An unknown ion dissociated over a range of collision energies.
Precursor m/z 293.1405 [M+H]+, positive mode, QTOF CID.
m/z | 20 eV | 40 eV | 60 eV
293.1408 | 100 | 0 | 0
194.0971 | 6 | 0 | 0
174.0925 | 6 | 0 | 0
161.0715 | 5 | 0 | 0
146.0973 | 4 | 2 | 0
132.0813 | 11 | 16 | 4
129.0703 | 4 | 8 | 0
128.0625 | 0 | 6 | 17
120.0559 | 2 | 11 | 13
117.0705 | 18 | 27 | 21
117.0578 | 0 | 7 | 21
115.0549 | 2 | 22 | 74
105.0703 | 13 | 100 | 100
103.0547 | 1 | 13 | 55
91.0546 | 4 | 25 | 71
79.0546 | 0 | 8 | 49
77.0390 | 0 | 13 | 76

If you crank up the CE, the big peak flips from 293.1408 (C17H17N4O+) to 105.0703 (C8H9+).
{"formula": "C17H16N4O", "smiles": "O=C(Cn1nnc2ccccc21)NC1CC1c1ccccc1"}
